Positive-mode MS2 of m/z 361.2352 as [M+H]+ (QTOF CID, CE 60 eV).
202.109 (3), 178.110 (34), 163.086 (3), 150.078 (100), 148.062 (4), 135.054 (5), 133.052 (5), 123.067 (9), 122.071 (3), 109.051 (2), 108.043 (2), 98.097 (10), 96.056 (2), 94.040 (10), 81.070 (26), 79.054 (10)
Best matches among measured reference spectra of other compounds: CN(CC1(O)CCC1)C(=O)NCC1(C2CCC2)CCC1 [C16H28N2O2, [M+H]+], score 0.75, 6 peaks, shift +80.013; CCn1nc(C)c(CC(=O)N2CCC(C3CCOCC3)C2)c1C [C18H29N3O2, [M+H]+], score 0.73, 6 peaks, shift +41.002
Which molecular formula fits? C18H28N6O2
Formula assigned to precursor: C18H29N6O2+
Annotate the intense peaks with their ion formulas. 178.110 C8H12N5+; 150.078 C6H8N5+; 98.097 C6H12N+; 81.070 C6H9+; 79.054 C6H7+
Structure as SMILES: CCn1cnc2c(N(C)C3CCC(NC(=O)CCOC)CC3)ncnc21
